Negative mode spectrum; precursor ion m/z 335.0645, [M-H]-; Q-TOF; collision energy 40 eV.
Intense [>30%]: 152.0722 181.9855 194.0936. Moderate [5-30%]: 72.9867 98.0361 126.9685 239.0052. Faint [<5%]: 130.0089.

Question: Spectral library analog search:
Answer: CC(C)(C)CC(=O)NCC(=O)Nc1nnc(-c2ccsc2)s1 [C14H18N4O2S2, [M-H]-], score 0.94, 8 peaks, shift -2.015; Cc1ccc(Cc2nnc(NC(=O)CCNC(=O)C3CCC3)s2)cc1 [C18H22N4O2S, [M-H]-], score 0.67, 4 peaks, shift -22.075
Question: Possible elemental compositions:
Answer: C8H15F3N4O5S (+0.7 ppm), C14H16N4O2S2 (+0.9 ppm), C11H20ClF3N2S2 (+2.7 ppm), C10H13F5N2O5 (-8.0 ppm); 111 CHNOPSFCl formulas within 10 ppm
Question: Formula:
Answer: C14H16N4O2S2
Question: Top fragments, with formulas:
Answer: 239.0052 C8H7N4OS2-; 181.9855 C6H4N3S2-; 152.0722 C8H10NO2-
Question: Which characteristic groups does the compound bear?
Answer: amide, thiophene
Question: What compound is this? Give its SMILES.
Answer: O=C(CNC(=O)C1CCCC1)Nc1nnc(-c2ccsc2)s1
